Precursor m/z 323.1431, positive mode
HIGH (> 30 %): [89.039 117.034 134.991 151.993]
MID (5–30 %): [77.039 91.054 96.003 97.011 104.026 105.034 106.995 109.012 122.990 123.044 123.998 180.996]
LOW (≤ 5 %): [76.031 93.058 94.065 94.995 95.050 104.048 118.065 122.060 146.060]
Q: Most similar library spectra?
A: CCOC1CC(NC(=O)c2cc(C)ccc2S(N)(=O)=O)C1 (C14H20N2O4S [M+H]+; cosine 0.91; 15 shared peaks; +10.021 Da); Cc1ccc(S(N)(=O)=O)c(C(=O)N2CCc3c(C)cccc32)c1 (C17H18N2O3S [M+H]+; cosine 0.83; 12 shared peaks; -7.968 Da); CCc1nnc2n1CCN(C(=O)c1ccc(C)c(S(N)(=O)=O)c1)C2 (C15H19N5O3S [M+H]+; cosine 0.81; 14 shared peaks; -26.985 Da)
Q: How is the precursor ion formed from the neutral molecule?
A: [M+H]+
Q: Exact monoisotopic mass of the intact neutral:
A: 322.1351
Q: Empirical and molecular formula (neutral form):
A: C16H22N2O3S
Q: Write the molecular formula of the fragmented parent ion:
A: C16H23N2O3S+
Q: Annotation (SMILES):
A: Cc1ccc(S(N)(=O)=O)c(C(=O)N(C2CC2)C(C)C2CC2)c1
Q: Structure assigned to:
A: N-cyclopropyl-N-(1-cyclopropylethyl)-5-methyl-2-sulfamoylbenzamide
Q: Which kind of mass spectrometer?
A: Bruker timsTOF Pro 2
Q: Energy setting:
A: 60 eV
Q: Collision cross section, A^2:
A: 176.3
